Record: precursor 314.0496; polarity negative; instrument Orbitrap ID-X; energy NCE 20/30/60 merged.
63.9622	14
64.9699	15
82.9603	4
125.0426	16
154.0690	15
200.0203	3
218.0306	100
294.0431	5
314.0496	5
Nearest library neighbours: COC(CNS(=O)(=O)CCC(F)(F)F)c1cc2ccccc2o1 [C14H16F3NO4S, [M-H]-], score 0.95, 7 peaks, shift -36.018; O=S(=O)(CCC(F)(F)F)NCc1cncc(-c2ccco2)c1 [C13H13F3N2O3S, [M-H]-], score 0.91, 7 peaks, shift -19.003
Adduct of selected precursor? [M-H]-
Neutral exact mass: 315.0575
Formula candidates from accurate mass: C11H16F3NO2S2 (-1.8 ppm), C9H8ClF2N9 (+3.0 ppm), C8H17N3O6S2 (+3.2 ppm), C11H20Cl2NO3P (+3.5 ppm), C17H6FN5O (+3.9 ppm); 31 CHNOPSFCl formulas within 5 ppm
Which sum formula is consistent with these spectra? C11H16F3NO2S2
Losses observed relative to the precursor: FH (hydrogen fluoride) to 294.0431
Annotated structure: CC(C)(CNS(=O)(=O)CCC(F)(F)F)c1ccsc1
